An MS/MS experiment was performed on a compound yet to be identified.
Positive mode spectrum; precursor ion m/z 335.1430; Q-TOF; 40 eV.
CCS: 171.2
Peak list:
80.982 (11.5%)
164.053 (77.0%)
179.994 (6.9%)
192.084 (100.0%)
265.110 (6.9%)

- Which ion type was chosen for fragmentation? [M+H]+
- What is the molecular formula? C17H22N2O3S
- Which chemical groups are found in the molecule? ester, amide, tertiary amine, thioether, benzene ring
- Suggested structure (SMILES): O=C(COC(=O)C(c1ccccc1)N1CCSCC1)NC1CC1
